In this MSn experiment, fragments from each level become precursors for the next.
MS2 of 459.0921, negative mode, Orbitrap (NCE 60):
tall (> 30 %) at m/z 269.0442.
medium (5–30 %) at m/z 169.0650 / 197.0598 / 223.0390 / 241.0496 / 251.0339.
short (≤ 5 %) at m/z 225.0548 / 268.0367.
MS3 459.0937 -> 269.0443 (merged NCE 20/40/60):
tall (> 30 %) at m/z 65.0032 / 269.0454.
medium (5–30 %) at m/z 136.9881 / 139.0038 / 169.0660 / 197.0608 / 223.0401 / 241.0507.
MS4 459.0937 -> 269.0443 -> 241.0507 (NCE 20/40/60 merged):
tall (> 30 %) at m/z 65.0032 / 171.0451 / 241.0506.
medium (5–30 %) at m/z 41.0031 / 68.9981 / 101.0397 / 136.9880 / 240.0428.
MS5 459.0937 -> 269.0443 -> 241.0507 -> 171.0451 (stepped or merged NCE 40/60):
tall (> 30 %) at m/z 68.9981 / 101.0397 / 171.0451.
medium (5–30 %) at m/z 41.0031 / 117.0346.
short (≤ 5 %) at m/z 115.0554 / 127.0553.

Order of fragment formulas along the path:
C22H19O11- -(C7H10O6)-> C15H9O5- -(CO)-> C14H9O4-
Note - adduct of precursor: [M-H]-
Formula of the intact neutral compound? C22H20O11
Putative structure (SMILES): COC(=O)C1OC(Oc2cc3oc(-c4ccccc4)cc(=O)c3c(O)c2O)C(O)C(O)C1O
Name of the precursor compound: Baicalin methyl ester
